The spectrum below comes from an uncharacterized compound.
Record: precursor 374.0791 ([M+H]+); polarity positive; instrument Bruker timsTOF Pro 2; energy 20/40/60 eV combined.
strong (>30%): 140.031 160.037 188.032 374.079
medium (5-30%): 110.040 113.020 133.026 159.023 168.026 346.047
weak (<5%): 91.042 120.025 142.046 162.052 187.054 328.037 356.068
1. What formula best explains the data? C15H14F3N3O3S
2. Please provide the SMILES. CCOC(=O)c1sc(NC(=O)c2ccc(C(F)(F)F)nc2C)nc1C
